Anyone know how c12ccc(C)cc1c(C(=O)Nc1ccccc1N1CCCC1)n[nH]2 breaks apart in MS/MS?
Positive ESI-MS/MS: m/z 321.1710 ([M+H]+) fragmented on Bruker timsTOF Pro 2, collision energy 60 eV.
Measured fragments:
77.0387	0.44
103.0545	0.17
104.0498	0.77
118.0631	0.08
119.0614	0.16
131.0609	0.24
145.0766	0.17
159.0560	1.00
CCS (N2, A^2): 178.3
